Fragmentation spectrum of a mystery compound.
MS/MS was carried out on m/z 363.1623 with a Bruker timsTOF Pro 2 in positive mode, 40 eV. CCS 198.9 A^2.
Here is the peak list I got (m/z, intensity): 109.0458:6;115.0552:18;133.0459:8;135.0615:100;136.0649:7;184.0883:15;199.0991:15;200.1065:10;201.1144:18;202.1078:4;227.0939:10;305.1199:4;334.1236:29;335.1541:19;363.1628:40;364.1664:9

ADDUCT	[M+H]+
NEUTRAL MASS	362.1543
PRECURSOR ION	C21H20FN4O+
FRAGMENTS	334.1236 C19H15FN4O+, 227.0939 C12H11N4O+, 135.0615 C9H8F+
DIAGNOSTIC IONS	109.0458 = fluorobenzyl
FORMULA	C21H19FN4O
RDBE	14
SMILES	O=C(Nc1cccc(-c2nc(C3CC3)n[nH]2)c1)C1(c2cccc(F)c2)CC1
